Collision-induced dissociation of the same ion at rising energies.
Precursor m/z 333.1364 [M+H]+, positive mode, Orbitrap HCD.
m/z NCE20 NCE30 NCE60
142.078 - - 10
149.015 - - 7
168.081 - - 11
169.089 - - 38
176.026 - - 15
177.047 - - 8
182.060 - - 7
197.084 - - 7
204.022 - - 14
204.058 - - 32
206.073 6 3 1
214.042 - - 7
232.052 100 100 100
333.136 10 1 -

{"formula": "C18H21ClN2O2", "smiles": "CCn1cc(-c2ccc(Cl)cc2)cc1C(=O)NCC1CCCO1", "name": "4-(4-CHLOROPHENYL)-1-ETHYL-N-[(OXOLAN-2-YL)METHYL]-1H-PYRROLE-2-CARBOXAMIDE"}
